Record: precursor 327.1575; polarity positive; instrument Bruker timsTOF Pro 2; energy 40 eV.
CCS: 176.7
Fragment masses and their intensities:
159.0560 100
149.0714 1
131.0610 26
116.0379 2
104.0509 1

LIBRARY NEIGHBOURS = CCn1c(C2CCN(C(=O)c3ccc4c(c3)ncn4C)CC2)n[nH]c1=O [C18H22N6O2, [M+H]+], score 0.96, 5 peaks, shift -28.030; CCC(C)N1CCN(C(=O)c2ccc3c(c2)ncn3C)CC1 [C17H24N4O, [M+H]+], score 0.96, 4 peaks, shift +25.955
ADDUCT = [M+H]+
NEUTRAL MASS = 326.1491
CANDIDATE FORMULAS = C21H23FS (-0.7 ppm), C15H22F4O3 (-0.9 ppm), C16H18N6O2 (+3.4 ppm), C14H28Cl2N2O2 (-7.8 ppm); 44 CHNOPSFCl formulas within 10 ppm
FORMULA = C16H18N6O2
GROUPS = amide; methoxy; benzene ring; pyrrolidine; imidazole
SMILES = COC1CC(c2ncn[nH]2)N(C(=O)c2ccc3c(c2)ncn3C)C1
